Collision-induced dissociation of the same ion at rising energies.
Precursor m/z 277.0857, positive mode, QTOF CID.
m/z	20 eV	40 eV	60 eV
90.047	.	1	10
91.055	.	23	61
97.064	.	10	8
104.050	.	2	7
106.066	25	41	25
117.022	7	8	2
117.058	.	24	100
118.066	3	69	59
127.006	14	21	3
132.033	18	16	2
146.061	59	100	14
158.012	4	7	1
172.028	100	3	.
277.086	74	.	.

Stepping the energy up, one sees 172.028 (C6H7ClN3O+) lose its lead to 117.058 (C8H7N+).
Q: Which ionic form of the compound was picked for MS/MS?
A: [M+H]+
Q: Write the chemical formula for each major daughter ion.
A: 172.028 C6H7ClN3O+, 146.061 C9H8NO+, 132.033 C4H7ClN3+, 118.066 C8H8N+, 117.058 C8H7N+, 106.066 C7H8N+, 91.055 C7H7+, 90.047 C7H6+
Q: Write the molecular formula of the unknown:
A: C13H13ClN4O
Q: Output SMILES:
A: Cn1cc(Cl)c(NC(=O)C2CC2c2ccncc2)n1
Q: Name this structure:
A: rac-(1R,2R)-N-(4-chloro-1-methyl-1H-pyrazol-3-yl)-2-(pyridin-4-yl)cyclopropane-1-carboxamide
